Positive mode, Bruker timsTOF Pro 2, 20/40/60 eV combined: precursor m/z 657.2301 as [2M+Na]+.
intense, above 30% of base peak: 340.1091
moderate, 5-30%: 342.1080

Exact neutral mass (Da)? 317.1198. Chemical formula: C16H19N3O2S.
